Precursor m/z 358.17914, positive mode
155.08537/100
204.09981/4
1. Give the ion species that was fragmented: [M+H]+
2. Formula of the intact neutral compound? C22H22F3N
3. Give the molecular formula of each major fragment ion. 204.09981 C10H13F3N+; 155.08537 C12H11+
4. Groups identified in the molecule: secondary amine, benzene ring, trifluoromethyl
5. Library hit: Cinacalcet
6. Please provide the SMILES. CC(NCCCc1cccc(C(F)(F)F)c1)c1cccc2ccccc12
7. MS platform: Orbitrap ID-X
8. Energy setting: 20% (normalized)
